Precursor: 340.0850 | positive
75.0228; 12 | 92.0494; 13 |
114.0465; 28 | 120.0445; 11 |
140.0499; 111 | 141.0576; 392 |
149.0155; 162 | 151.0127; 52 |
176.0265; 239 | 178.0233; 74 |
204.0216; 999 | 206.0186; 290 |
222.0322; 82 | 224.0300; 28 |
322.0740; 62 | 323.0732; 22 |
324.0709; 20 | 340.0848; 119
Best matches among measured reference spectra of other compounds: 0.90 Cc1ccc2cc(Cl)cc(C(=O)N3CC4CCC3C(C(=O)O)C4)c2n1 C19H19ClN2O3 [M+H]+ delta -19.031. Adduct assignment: [M+H]+. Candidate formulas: C18H14ClN3O2 (+0.8 ppm), C11H16F3N5S2 (-6.5 ppm), C13H20ClFNO4P (-7.5 ppm), C11H13N7O4S (+8.1 ppm); 89 CHNOPSFCl formulas within 10 ppm. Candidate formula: C18H14ClN3O2. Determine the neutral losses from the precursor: H2O (water) to 322.0740. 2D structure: Cc1ccc2cc(Cl)cc(C(=O)Nc3cccc(C(N)=O)c3)c2n1. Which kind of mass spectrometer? Bruker timsTOF Pro 2. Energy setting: 20/40/60 eV combined. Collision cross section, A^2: 182.5.
